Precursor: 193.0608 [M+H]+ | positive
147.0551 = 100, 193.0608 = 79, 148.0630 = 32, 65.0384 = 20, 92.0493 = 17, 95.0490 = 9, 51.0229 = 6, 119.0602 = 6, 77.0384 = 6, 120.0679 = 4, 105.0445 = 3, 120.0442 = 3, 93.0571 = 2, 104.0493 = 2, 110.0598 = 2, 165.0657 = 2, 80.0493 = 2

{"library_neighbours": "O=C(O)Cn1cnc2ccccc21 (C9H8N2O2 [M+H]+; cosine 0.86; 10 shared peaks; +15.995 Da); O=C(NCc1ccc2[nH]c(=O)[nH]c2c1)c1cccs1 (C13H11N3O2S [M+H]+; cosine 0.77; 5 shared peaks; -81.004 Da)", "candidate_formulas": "C9H8N2O3 (+0.2 ppm), C7H10F2N2S (+1.3 ppm)", "formula": "C9H8N2O3", "fragments": "148.0630 C8H8N2O+, 147.0551 C8H7N2O+, 119.0602 C7H7N2+", "neutral_losses": "CH2O2 (formic acid (or H2O + CO)) to 147.0551", "groups": "carboxylic acid; benzene ring; imidazole", "smiles": "O=C(O)Cc1ccc2[nH]c(=O)[nH]c2c1", "instrument": "Orbitrap ID-X, MSn scans merged into one pseudo-MS2", "collision_energy": "NCE 20/40/45/60 merged"}
